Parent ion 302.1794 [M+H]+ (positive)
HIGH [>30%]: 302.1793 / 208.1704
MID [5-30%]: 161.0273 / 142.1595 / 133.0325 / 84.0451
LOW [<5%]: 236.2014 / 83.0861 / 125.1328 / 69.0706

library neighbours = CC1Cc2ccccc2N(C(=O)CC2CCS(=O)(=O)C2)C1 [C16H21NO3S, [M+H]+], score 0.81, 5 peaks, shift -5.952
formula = C15H27NO3S
fragments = 208.1704 C13H22NO+, 161.0273 C6H9O3S+, 142.1595 C9H20N+, 133.0325 C5H9O2S+, 84.0451 C4H6NO+
name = 2-(1,1-dioxo-1lambda6-thiolan-3-yl)-N-[(4-ethylcyclohexyl)methyl]acetamide
smiles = CCC1CCC(CNC(=O)CC2CCS(=O)(=O)C2)CC1
instrument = Bruker timsTOF Pro 2
collision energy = stepped 20/40/60 eV
ccs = 177.3
